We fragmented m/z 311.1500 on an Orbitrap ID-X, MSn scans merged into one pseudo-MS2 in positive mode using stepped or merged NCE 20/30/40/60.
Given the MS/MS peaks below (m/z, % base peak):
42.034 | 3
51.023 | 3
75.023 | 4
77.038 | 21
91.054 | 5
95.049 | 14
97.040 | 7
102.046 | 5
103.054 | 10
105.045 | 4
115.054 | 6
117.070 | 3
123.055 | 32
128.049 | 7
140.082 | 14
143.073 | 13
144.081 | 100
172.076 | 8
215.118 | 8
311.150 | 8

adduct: [M+H]+
neutral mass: 310.1430
precursor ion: C17H19N4O2+
fragments: 144.081 C10H10N+, 143.073 C10H9N+, 140.082 C6H10N3O+, 123.055 C6H7N2O+, 77.038 C6H5+
diagnostic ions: 77.038 = phenyl
formula: C17H18N4O2
rdbe: 11
groups: amide, benzene ring, indole
smiles: Cn1cc(CC(=O)NCCn2ncccc2=O)c2ccccc21
